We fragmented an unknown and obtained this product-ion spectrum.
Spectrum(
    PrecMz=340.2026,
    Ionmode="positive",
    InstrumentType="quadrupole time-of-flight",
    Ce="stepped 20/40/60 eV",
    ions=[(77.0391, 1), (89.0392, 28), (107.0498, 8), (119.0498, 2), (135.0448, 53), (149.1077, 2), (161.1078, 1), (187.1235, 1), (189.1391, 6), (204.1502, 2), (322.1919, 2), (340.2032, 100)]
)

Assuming [M+H]+, what neutral mass results? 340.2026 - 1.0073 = 339.1953 Da.
Mass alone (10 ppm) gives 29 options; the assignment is C20H25N3O2, error +1.9 ppm, RDBE 10.
Main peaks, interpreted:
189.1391 C12H17N2+, loss of C8H9NO2
135.0448 C8H7O2+, loss of C12H19N3
107.0498 C7H7O+, loss of C13H19N3O
89.0392 C7H5+, loss of C13H21N3O2
Putative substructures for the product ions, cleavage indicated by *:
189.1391 *CCCC(C*)c1ncc2n1CCCC2
135.0448 *C(=O)c1cccc(CO)c1
107.0498 *c1cccc(CO)c1
89.0392 *Cc1cccc(*)c1
With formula C20H25N3O2, the structure that explains the spectrum is O=C(c1cccc(CO)c1)N1CCCC(c2ncc3n2CCCC3)C1.
